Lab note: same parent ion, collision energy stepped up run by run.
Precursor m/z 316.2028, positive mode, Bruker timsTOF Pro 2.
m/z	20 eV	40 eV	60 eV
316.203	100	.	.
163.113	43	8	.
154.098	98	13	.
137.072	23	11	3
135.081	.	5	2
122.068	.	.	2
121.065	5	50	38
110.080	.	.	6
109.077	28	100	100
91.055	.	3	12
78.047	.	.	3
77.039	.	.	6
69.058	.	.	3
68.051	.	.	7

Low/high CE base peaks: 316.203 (C18H26N3O2+) / 109.077 (C6H9N2+).
Selected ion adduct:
[M+H]+
Formula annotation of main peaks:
163.113 C11H15O+, 154.098 C7H12N3O+, 137.072 C7H9N2O+, 121.065 C8H9O+, 109.077 C6H9N2+, 91.055 C7H7+
Formula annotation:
C18H25N3O2
Name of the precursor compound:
2-(3,5-dimethyl-1H-pyrazol-4-yl)-N-[1-(4-methoxyphenyl)-2-methylpropan-2-yl]acetamide
Structure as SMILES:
COc1ccc(CC(C)(C)NC(=O)Cc2c(C)n[nH]c2C)cc1
